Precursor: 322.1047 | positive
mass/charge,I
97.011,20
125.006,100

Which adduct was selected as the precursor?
[M+H]+
Formulas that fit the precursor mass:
C15H19N3OS2 (+1.5 ppm), C15H13F6N (+6.9 ppm), C9H19ClF3N5S (-8.6 ppm), C14H18ClF2NO3 (+9.6 ppm); 62 CHNOPSFCl formulas within 10 ppm
What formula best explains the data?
C15H19N3OS2
Fragment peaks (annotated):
125.006 C6H5OS+; 97.011 C5H5S+
For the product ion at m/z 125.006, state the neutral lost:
C9H15N3S
What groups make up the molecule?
amide, piperazine, thiophene, thiazole
What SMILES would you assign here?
Cc1ccsc1C(=O)N1CCN(c2nc(C)c(C)s2)CC1
Identity:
1-(4,5-dimethyl-1,3-thiazol-2-yl)-4-(3-methylthiophene-2-carbonyl)piperazine
MS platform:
Bruker timsTOF Pro 2
CE:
60 eV
Collision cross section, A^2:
172.5
